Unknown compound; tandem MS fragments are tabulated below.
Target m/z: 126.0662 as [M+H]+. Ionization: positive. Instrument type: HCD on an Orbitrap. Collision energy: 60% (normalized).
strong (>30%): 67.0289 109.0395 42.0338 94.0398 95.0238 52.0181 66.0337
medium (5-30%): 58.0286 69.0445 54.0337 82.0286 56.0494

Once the [M+H]+ adduct is accounted for, M = 126.0662 - 1.0073 = 125.0589 Da.
Unambiguously C5H7N3O: the only formula within 5 ppm (+0.1 ppm, RDBE 4).
Annotated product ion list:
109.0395 C5H5N2O+, loss of ammonia (H3N)
95.0238 C4H3N2O+, loss of CH5N
94.0398 C4H4N3+, loss of methanol (CH4O)
69.0445 C3H5N2+, loss of C2H3NO
67.0289 C3H3N2+, loss of C2H5NO
Here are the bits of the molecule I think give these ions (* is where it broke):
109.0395 *c1ccnc(OC)n1
95.0238 *Oc1nccc(*)n1
94.0398 *c1nccc(N)n1
The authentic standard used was 2-methoxypyrimidin-4-amine, C5H7N3O, SMILES COc1nccc(N)n1.
Molecule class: Diazines / Pyrimidines and pyrimidine derivatives
